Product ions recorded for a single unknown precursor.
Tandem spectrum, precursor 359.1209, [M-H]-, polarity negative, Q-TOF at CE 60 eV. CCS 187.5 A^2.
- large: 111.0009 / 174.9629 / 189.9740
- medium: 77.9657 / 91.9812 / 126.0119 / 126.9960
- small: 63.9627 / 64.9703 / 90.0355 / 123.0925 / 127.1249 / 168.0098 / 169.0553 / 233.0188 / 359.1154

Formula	C16H25ClN2O3S
Smiles	c1ccc(S(=O)(=O)NCCNC2CC(C)(C)OC2(C)C)cc1Cl
